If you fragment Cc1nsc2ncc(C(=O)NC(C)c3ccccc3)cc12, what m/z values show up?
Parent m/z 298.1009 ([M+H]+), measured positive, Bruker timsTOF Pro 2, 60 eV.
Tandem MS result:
77.0389	13
103.0548	7
110.0061	13
122.0057	13
140.0169	5
149.0177	100
151.0328	19
194.0407	8
Ion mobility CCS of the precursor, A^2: 176.4
